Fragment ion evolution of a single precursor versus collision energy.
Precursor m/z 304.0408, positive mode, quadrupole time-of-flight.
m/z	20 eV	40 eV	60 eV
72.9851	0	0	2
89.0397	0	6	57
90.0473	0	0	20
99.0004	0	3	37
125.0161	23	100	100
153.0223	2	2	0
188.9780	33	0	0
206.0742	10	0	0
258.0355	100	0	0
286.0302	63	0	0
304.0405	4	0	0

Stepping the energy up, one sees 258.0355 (C11H13ClNO2S+) lose its lead to 125.0161 (C7H6Cl+).
Ionized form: [M+H]+
Fragment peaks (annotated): 286.0302 C12H13ClNO3S+; 258.0355 C11H13ClNO2S+; 188.9780 C7H6ClO2S+; 125.0161 C7H6Cl+; 90.0473 C7H6+; 89.0397 C7H5+
Give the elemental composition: C12H14ClNO4S
Structure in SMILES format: Cc1c(Cl)cccc1S(=O)(=O)N1CCC(C(=O)O)C1
Name: 1-(3-chloro-2-methylbenzenesulfonyl)pyrrolidine-3-carboxylic acid
